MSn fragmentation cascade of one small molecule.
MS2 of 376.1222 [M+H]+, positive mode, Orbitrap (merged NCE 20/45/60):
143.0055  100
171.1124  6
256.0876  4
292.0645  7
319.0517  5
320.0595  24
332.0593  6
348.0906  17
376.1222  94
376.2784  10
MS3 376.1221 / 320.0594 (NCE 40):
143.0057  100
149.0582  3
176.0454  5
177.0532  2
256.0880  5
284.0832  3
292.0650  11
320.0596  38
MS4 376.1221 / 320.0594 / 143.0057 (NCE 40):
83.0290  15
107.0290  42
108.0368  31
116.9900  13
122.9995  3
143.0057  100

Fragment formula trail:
C19H20ClFN3O2+, minus C4H8 gives C15H12ClFN3O2+, minus C8H7N3O2 gives C7H5ClF+
Candidate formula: C19H19ClFN3O2
Suggested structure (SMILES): CCOc1cc2ncnc(NCc3c(F)cccc3Cl)c2cc1OCC
